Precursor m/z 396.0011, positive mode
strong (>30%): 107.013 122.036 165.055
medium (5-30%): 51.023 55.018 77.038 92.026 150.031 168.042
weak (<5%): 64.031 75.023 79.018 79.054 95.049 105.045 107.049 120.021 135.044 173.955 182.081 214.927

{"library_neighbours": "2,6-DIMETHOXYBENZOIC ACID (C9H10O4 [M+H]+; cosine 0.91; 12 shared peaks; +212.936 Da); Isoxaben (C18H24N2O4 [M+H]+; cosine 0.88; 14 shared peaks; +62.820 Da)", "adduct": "[M+H]+", "neutral_mass": "394.9939", "formula": "C15H14BrN3O3S", "fragments": "165.055 C9H9O3+, 150.031 C8H6O3+, 122.036 C7H6O2+, 92.026 C6H4O+, 77.038 C6H5+", "smiles": "COc1cccc(OC)c1C(=O)NC(=S)Nc1ccc(Br)cn1", "instrument": "Orbitrap ID-X, MSn scans merged into one pseudo-MS2", "collision_energy": "NCE 15/20/40/60 merged"}
